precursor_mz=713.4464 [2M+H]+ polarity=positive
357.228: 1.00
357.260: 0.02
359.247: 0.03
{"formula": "C20H28N4O2", "instrument": "Bruker timsTOF Pro 2", "collision_energy": "20 eV"}
